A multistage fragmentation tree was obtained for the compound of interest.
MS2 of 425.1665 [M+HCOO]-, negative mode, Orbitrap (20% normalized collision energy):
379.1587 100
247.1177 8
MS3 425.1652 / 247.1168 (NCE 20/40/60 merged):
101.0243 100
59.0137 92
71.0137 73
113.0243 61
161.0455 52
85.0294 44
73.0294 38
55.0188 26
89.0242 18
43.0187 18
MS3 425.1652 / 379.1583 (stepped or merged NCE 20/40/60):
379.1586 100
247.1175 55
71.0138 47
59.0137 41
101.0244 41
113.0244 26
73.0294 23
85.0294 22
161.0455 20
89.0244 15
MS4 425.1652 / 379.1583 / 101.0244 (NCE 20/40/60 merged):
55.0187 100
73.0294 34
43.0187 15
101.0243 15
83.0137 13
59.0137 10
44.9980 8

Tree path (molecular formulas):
C17H29O12-, minus C6H10O6 gives C11H19O6-
C17H29O12-, minus CH2O2 gives C16H27O10-, minus C12H22O7 gives C4H5O3-
1. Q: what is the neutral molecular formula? C16H28O10
2. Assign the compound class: Organic oxygen compounds > Organooxygen compounds > Carbohydrates and carbohydrate conjugates
3. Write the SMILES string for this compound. C=CC(C)(C)OC1OC(COC2OCC(O)(CO)C2O)C(O)C(O)C1O
4. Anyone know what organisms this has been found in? Glehnia littoralis
